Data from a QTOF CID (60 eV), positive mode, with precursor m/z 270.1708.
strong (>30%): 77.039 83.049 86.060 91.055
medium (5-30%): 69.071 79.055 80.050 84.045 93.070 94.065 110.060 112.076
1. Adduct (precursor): [M+H]+
2. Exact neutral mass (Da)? 269.1627
3. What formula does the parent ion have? C14H24NO4+
4. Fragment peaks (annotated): 91.055 C7H7+; 86.060 C4H8NO+; 77.039 C6H5+
5. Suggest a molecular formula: C14H23NO4
6. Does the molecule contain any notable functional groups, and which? carboxylic acid, amide, morpholine
7. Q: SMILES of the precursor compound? CC(C)CC1(C(=O)N2CCOC(C(=O)O)C2)CCC1
8. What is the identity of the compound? 4-[1-(2-methylpropyl)cyclobutanecarbonyl]morpholine-2-carboxylic acid
